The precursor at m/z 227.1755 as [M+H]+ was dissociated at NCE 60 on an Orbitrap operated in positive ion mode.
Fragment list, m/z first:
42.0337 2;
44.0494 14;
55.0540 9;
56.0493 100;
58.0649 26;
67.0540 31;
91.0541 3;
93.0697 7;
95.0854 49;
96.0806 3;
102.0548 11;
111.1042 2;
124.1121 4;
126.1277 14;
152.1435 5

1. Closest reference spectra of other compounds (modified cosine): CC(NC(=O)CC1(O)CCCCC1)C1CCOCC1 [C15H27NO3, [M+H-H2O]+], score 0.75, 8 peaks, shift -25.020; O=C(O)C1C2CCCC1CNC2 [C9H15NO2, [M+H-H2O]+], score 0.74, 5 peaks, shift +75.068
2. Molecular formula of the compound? C12H22N2O2
3. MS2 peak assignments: 95.0854 C7H11+, 67.0540 C5H7+, 56.0493 C3H6N+
4. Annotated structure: CN1CCN(CC(=O)O)C2(CCCCC2)C1
